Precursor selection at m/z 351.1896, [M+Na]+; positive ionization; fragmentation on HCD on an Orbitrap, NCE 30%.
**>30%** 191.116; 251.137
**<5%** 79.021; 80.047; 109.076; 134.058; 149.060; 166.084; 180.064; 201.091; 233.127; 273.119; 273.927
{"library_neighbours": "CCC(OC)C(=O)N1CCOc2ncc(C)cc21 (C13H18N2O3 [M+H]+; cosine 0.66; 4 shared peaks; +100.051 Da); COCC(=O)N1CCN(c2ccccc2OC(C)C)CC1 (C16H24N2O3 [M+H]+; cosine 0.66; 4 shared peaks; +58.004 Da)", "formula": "C16H28N2O5", "class": "Carboxylic acids and derivatives / Amino acids, peptides, and analogues", "groups": "ester, amide, carbamate", "smiles": "CCCC(NC(=O)OC(C)(C)C)C(OC(C)=O)C(=O)NC1CC1"}
